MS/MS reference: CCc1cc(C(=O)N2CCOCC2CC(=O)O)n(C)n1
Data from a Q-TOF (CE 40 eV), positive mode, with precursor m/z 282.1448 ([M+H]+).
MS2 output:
1) 86.060/0.056 C4H8NO+
2) 111.092/0.024 C6H11N2+
3) 130.050/0.103 C5H8NO3+
4) 137.072/1.000 C7H9N2O+
CCS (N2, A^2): 163.3
